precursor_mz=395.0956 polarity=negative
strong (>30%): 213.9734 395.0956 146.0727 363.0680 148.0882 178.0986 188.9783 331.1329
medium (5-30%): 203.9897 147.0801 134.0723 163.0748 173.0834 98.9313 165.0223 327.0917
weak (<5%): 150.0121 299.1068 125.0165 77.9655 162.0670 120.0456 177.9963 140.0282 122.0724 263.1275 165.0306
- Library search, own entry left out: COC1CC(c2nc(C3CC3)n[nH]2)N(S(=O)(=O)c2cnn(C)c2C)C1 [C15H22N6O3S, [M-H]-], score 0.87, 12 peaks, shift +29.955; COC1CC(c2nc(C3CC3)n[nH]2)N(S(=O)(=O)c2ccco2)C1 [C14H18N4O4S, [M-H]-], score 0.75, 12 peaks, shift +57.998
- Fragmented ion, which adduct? [M-H]-
- State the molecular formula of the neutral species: C17H21ClN4O3S
- Note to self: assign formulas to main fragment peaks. 363.0680 C16H16ClN4O2S-; 213.9734 C8H5ClNO2S-; 203.9897 C7H7ClNO2S-; 188.9783 C7H6ClO2S-; 178.0986 C9H12N3O-; 148.0882 C8H10N3-; 146.0727 C8H8N3-; 134.0723 C7H8N3-
- What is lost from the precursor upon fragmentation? CH4O (methanol) to 363.0680
- Note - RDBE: 9
- Connectivity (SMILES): c1(C2CC(OC)CN2S(=O)(=O)c2c(C)cccc2Cl)nc(C2CC2)n[nH]1
- Instrument: Bruker timsTOF Pro 2
- CE: 20/40/60 eV combined
- CCS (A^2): 181.9
